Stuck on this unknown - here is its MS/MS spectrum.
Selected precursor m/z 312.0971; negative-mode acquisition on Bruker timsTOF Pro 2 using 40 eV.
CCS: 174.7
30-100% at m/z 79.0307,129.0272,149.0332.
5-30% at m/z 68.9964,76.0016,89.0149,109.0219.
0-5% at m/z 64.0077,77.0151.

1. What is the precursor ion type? [M-H]-
2. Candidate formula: C14H14F3N3O2
3. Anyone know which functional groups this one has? amide, alcohol, benzene ring, pyrazole, trifluoromethyl
4. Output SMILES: Cc1c(C(F)(F)F)n[nH]c1C(=O)NCc1ccc(CO)cc1
